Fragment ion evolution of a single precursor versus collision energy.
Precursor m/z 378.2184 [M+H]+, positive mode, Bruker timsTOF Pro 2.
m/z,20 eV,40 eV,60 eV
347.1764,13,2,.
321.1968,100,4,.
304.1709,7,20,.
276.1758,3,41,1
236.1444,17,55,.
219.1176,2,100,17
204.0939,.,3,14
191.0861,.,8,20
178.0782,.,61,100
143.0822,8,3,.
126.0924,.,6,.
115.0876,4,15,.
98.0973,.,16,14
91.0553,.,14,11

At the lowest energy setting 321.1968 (C21H25N2O+) is the base peak; at the highest, 178.0782 (C14H10+) is.
FORMULA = C23H27N3O2
SMILES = CNC(=O)NC(C)(C)C(=O)NCC1CC2c3ccccc3C1c1ccccc12
